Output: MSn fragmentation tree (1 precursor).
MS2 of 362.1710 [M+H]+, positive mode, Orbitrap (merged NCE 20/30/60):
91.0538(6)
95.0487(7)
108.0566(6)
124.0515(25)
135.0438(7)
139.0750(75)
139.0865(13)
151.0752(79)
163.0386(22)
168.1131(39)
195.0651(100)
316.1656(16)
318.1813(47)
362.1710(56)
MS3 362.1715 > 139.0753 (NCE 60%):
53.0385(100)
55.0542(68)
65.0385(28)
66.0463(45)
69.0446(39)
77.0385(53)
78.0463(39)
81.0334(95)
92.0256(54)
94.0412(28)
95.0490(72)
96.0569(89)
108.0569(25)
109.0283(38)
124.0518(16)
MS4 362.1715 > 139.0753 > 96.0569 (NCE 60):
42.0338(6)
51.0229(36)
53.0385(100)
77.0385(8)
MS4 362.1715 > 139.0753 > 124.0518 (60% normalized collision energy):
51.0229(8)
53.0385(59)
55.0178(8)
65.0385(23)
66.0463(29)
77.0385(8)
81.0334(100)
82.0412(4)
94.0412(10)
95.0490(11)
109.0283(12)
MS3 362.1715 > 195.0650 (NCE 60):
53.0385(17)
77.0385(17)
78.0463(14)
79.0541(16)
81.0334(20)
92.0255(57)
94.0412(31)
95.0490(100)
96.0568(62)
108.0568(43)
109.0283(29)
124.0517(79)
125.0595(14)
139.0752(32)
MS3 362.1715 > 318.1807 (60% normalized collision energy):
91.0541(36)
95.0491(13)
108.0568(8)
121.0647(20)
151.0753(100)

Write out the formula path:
C18H24N3O5+ -(C10H13N3O3)-> C8H11O2+ -(C2H3O)-> C6H8O+
C18H24N3O5+ -(C10H13N3O3)-> C8H11O2+ -(CH3)-> C7H8O2+
C18H24N3O5+ -(C8H13N3O)-> C10H11O4+
C18H24N3O5+ -(CO2)-> C17H24N3O3+
Formula: C18H23N3O5
Smiles: COc1cc(OC)cc(C(C(=O)O)N2CCCC(c3nc(C)no3)C2)c1
